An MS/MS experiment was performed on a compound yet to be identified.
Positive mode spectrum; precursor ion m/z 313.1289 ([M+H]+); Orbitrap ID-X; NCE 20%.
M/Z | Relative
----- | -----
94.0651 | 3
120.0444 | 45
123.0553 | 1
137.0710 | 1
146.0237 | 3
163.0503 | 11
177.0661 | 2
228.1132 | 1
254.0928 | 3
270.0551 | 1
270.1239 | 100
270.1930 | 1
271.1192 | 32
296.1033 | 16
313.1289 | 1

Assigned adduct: [M+H]+. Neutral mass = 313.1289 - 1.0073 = 312.1216 Da.
We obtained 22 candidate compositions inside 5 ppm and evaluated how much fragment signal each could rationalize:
C11H17ClN8O +0.8 ppm, 99%
C10H17N8O2P +1.3 ppm, 99%
C16H16N4O3 -2.0 ppm, 99%
Rather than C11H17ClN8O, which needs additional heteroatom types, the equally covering C16H16N4O3 is selected (-2.0 ppm, RDBE 11).
Fragment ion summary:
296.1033 C16H14N3O3+, loss of ammonia (H3N)
271.1192 C14H15N4O2+, loss of ketene (C2H2O)
270.1239 C15H16N3O2+, loss of isocyanic acid (CHNO)
163.0503 C8H7N2O2+, loss of C8H10N2O
120.0444 C7H6NO+, loss of C9H11N3O2
Matched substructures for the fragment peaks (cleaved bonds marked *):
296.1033 *C(=O)Nc1ccc(C(=O)Nc2ccc(NC(C)=O)cc2)cc1
271.1192 *Nc1ccc(NC(=O)c2ccc(NC(N)=O)cc2)cc1
270.1239 *Nc1ccc(C(=O)Nc2ccc(NC(C)=O)cc2)cc1
163.0503 *C(=O)c1ccc(NC(N)=O)cc1
Structure: CC(=O)Nc1ccc(NC(=O)c2ccc(NC(N)=O)cc2)cc1 (C16H16N4O3).
